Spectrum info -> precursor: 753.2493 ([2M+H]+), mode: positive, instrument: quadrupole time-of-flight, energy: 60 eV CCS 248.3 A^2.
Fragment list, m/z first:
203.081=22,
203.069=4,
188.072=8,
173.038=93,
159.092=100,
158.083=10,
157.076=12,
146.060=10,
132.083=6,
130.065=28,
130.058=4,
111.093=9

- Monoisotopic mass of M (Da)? 376.1205
- Identify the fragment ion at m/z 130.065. C9H8N+
- What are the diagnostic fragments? 159.092 = tryptophan immonium, 130.065 = indolylmethyl (quinolinium)
- MolecularFormula: C17H20N4O4S
- Candidate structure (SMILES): Cc1nn(C)c(C)c1S(=O)(=O)NC(Cc1c[nH]c2ccccc12)C(=O)O
